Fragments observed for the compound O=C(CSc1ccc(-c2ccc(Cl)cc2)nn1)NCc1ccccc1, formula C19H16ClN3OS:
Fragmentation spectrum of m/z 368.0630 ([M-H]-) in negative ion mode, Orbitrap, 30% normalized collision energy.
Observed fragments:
picco 235.0103: 100 C11H8ClN2S-
picco 207.0038: 34
picco 201.0222: 19
